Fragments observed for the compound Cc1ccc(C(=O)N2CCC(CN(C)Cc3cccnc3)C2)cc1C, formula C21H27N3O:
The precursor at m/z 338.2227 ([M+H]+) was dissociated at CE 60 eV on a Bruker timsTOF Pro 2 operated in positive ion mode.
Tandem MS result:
strong (>30%): 105.070 [C8H9+] 133.066 [C9H9O+]
medium (5-30%): 77.039 [C6H5+] 79.055 [C6H7+] 92.050 [C6H6N+] 103.055 [C8H7+]
weak (<5%): 94.066 [C6H8N+]
Collision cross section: 183.6
